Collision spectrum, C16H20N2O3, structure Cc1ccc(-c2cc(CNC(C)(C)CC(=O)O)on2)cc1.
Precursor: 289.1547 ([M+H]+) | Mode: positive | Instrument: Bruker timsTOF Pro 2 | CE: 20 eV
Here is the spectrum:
132.082 8 (C9H10N+), 160.076 2 (C10H10NO+), 172.077 25 (C11H10NO+), 189.103 100 (C11H13N2O+), 229.134 22 (C14H17N2O+), 289.156 8 (C16H21N2O3+)
